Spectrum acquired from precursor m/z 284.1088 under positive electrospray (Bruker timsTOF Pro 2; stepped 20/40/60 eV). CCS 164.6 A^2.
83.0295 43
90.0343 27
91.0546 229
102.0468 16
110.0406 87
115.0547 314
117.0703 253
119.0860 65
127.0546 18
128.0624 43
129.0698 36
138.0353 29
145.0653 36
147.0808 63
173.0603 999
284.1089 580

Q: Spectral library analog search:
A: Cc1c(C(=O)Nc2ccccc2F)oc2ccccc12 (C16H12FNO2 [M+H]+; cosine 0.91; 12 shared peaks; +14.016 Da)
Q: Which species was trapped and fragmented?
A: [M+H]+
Q: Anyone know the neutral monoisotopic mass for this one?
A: 283.1009
Q: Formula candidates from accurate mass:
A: C14H15F2NO3 (-1.7 ppm), C8H16F2N5O2P (+2.0 ppm), C17H14FNO2 (+2.4 ppm), C9H15F6NO2 (+2.9 ppm), C17H17NOS (-5.5 ppm); 26 CHNOPSFCl formulas within 10 ppm
Q: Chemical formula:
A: C17H14FNO2
Q: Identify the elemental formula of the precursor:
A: C17H15FNO2+
Q: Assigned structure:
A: c1c(C)ccc2oc(C(=O)Nc3ccccc3F)c(C)c12
Q: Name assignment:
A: N-(2-fluorophenyl)-3,5-dimethyl-1-benzofuran-2-carboxamide
